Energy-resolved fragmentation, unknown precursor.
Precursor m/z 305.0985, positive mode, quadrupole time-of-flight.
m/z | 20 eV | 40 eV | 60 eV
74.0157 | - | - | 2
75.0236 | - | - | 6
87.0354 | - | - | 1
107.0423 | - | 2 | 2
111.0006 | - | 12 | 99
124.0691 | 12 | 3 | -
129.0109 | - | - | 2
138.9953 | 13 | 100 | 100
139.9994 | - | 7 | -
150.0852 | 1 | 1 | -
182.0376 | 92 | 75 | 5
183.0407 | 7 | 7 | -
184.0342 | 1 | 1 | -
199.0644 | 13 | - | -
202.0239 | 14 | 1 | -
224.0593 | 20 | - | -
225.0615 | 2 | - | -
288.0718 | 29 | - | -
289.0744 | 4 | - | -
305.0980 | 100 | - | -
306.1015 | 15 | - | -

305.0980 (C12H16ClF2N4O+) rules the low-energy spectrum, and 138.9953 (C7H4ClO+) rules the high-energy one.
Adduct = [M+H]+
Fragments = 288.0718 C12H13ClF2N3O+; 224.0593 C10H11ClN3O+; 182.0376 C9H9ClNO+; 138.9953 C7H4ClO+; 124.0691 C3H8F2N3+
Formula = C12H15ClF2N4O
Smiles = NC(=NCCNC(=O)c1ccc(Cl)cc1)NCC(F)F
